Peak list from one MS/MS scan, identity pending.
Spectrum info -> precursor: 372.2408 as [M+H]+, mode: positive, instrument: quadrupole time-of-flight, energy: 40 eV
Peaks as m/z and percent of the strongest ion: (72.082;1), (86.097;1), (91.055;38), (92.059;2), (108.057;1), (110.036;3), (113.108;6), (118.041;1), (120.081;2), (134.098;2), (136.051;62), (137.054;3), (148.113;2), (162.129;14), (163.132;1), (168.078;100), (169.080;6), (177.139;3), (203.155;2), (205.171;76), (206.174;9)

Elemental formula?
C20H29N5O2
What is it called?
4-benzyl-N-[1-(2-methoxyethyl)-1H-pyrazol-3-yl]-2-methyl-1,4-diazepane-1-carboxamide
Connectivity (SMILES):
COCCn1ccc(NC(=O)N2CCCN(Cc3ccccc3)CC2C)n1
